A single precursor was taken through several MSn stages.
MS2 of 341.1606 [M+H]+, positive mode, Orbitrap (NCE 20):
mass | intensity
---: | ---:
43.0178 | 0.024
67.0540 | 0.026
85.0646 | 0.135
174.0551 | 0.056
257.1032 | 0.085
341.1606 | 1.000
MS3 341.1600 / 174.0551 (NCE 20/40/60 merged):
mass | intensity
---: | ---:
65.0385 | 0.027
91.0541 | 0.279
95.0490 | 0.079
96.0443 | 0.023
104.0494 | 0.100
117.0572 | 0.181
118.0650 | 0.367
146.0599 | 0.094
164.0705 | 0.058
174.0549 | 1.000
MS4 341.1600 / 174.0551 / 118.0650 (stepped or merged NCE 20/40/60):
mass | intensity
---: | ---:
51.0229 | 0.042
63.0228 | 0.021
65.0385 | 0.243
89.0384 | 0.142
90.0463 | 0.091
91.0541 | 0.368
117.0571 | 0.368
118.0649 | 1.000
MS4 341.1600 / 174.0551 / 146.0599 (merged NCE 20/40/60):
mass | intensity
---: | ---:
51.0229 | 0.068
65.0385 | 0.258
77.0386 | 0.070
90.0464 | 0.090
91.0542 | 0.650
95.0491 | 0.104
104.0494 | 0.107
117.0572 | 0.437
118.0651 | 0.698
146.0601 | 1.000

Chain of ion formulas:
C18H21N4O3+, minus C8H13N3O gives C10H8NO2+, minus C2O2 gives C8H8N+
C18H21N4O3+, minus C8H13N3O gives C10H8NO2+, minus CO gives C9H8NO+
FORMULA: C18H20N4O3
SMILES: O=C1CCc2cc(C(=O)Nc3cnn(CC4CCCO4)c3)ccc2N1
